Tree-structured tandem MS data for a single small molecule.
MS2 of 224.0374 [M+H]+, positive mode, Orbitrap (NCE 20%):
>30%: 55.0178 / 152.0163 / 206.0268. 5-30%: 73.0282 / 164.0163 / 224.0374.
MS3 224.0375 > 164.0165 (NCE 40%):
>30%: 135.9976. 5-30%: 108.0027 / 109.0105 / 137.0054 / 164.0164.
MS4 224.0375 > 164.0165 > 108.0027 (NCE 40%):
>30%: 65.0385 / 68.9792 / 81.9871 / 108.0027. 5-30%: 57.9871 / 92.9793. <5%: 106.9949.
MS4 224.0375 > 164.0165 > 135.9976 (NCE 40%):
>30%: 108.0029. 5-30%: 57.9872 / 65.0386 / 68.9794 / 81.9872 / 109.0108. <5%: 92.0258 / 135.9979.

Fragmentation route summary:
C10H10NO3S+ -(C2H4O2)-> C8H6NOS+ -(CH2N)-> C7H4OS+
1. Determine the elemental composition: C10H9NO3S
2. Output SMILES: O=C(O)CCn1sc2ccccc2c1=O
